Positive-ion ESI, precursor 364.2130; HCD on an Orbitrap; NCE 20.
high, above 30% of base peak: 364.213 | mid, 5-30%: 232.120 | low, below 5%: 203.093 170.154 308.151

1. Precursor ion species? [M+H]+
2. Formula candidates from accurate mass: C21H25N5O (-0.5 ppm), C21H33NS2 (+0.8 ppm), C13H29N7O3S (+1.3 ppm); 15 CHNOPSFCl formulas within 5 ppm
3. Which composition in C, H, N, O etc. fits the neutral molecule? C21H25N5O
4. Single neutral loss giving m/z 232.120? C10H12
5. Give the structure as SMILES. Cc1nc2ncnn2c(C)c1CCC(=O)N1CC(C)(C)C1c1ccccc1
